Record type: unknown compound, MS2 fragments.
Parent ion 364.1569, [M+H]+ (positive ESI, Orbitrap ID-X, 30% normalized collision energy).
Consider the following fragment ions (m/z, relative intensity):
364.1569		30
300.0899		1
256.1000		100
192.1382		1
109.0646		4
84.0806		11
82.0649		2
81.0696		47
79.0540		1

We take [M+H]+, so the intact neutral weighs 364.1569 - 1.0073 = 363.1496 Da.
Formula: C19H25NO4S, -2.2 ppm, RDBE 8 (one of 37 candidates at 5 ppm).
Fragment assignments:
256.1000 C12H18NO3S+, loss of C7H8O
109.0646 C7H9O+, loss of C12H17NO3S
84.0806 C5H10N+, loss of C14H16O4S; tetrahydropyridinium (piperidine type)
81.0696 C6H9+, loss of C13H17NO4S
What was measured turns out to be COc1ccc(S(=O)(=O)C2CCN(C(=O)C3CC=CCC3)CC2)cc1, i.e. C19H25NO4S.
